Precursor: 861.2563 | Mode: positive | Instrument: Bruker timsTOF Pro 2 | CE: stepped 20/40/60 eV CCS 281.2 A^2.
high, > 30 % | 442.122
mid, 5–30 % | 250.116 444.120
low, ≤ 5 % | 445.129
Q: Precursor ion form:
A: [2M+Na]+
Q: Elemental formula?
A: C20H25N3O3S2
Q: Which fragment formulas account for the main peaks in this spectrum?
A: 250.116 C10H17N3NaO3+
Q: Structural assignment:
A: CN(CC(=O)N1CCOCC1)C(=O)CN1CCc2sccc2C1c1cccs1
